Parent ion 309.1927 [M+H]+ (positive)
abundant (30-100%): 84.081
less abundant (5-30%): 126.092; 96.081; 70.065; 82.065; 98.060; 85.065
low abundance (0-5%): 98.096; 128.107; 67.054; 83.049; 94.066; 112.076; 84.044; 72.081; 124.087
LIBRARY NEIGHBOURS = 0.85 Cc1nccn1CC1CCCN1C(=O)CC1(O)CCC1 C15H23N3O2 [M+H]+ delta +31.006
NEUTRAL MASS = 308.1848
FORMULA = C15H24N4O3
FRAGMENTS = 126.092 C7H12NO+, 96.081 C6H10N+, 84.081 C5H10N+, 82.065 C5H8N+, 70.065 C4H8N+
DIAGNOSTIC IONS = 70.065 = pyrrolinium (proline/pyrrolidine immonium)
RDBE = 6
GROUPS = amide; tertiary amine; pyrrolidine
SMILES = Cc1nc(CN(CC(=O)N2CCCC2)CC2CCCO2)no1
INSTRUMENT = Bruker timsTOF Pro 2
COLLISION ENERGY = 60 eV
CCS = 174.8
